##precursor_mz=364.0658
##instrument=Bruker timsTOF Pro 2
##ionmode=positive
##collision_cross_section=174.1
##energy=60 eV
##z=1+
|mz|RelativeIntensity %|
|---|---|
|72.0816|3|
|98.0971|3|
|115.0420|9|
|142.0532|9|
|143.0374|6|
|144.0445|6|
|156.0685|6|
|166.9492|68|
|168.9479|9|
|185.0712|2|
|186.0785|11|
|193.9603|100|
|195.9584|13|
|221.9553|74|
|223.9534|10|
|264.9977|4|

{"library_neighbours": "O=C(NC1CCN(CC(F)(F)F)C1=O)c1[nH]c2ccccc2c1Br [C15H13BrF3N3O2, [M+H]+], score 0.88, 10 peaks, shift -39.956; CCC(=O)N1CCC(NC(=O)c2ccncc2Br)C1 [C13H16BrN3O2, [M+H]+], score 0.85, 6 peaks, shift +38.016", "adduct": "[M+H]+", "formula": "C16H18BrN3O2", "fragments": "221.9553 C9H5BrNO+, 193.9603 C8H5BrN+, 186.0785 C11H10N2O+", "smiles": "CCCC1C(=O)NCCN1C(=O)c1[nH]c2ccccc2c1Br", "name": "4-(3-bromo-1H-indole-2-carbonyl)-3-propylpiperazin-2-one"}
